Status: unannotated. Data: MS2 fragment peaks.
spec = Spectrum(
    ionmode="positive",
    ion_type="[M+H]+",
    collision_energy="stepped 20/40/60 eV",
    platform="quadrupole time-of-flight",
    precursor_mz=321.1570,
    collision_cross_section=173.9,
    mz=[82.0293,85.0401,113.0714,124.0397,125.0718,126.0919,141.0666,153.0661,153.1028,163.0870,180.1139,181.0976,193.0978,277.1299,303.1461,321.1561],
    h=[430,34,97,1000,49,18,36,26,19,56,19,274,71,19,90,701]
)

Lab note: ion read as [M+H]+, so M = 321.1570 - 1.0073 = 320.1497 Da.
Against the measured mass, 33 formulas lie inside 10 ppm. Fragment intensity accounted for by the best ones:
C13H17FN8O -3.8 ppm, 99%
C15H20N4O4 +4.0 ppm, 100%
C9H21N8O3P +7.2 ppm, 100%
C20H20N2O2 -8.6 ppm, 95%
Coverage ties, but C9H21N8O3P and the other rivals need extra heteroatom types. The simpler C15H20N4O4 is right (+4.0 ppm; RDBE 8).
What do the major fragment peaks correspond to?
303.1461 C15H19N4O3+, loss of water (H2O)
193.0978 C10H13N2O2+, loss of C5H8N2O2
181.0976 C9H13N2O2+, loss of C6H8N2O2
163.0870 C9H11N2O+, loss of C6H10N2O3
124.0397 C6H6NO2+, loss of C9H15N3O2
113.0714 C5H9N2O+, loss of C10H12N2O3
82.0293 C4H4NO+, loss of C11H17N3O3
Observed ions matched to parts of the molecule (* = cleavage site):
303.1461 *CC(NC(=O)c1c(C)noc1C)C(C*)Oc1cnn(CC)c1
181.0976 *C1COCC1Oc1cnn(CC)c1
124.0397 *C(=O)c1c(C)noc1C
113.0714 *Oc1cnn(CC)c1
Conclusion: N-[(3S,4S)-4-[(1-ethyl-1H-pyrazol-4-yl)oxy]oxolan-3-yl]-3,5-dimethyl-1,2-oxazole-4-carboxamide, C15H20N4O4, C1OCC(NC(=O)c2c(C)noc2C)C1Oc1cnn(CC)c1.
